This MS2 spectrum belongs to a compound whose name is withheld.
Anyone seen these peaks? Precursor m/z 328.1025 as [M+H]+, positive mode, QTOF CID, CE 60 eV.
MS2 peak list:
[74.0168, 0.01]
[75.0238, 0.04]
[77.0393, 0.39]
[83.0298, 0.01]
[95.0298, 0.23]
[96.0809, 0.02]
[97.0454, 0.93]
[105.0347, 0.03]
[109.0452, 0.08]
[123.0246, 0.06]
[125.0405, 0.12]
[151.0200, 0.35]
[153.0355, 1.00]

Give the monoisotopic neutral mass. 327.0941. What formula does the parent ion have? C15H19FNO4S+. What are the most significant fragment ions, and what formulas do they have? 153.0355 C8H6FO2+; 151.0200 C8H4FO2+; 125.0405 C7H6FO+; 97.0454 C6H6F+; 95.0298 C6H4F+. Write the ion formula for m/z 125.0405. C7H6FO+. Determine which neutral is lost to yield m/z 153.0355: C7H13NO2S. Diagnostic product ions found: 109.0452 = fluorobenzyl. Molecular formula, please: C15H18FNO4S. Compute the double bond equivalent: 7. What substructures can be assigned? carboxylic acid, sulfone, tertiary amine, benzene ring, aryl fluoride. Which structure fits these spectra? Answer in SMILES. C=CCN(Cc1ccc(F)cc1C(=O)O)C1CCS(=O)(=O)C1. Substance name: 2-{[(1,1-dioxo-1lambda6-thiolan-3-yl)(prop-2-en-1-yl)amino]methyl}-5-fluorobenzoic acid.
